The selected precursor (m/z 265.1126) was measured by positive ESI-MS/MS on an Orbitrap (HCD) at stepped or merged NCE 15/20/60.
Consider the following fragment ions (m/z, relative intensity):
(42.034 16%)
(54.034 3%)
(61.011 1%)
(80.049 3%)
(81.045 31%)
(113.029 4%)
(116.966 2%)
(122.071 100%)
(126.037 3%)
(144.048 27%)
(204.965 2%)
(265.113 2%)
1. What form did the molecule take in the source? [M]+
2. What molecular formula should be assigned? C12H17N4OS+
3. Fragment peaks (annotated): 144.048 C6H10NOS+; 126.037 C6H8NS+; 122.071 C6H8N3+; 113.029 C5H7NS+
4. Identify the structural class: Diazines / Pyrimidines and pyrimidine derivatives
5. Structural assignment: Cc1ncc(C[n+]2csc(CCO)c2C)c(N)n1
6. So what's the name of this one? thiamine
7. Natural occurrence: Escherichia coli, Homo sapiens and others
